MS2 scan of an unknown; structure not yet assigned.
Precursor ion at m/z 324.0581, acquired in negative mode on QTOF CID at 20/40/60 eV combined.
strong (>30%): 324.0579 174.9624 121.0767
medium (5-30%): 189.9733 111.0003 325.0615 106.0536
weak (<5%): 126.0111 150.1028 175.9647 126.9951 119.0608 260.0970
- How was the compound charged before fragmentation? [M-H]-
- From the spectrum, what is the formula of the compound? C14H16ClN3O2S
- 2D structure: O=S(=O)(c1cccc(Cl)c1)N1CCC(c2ncc[nH]2)CC1
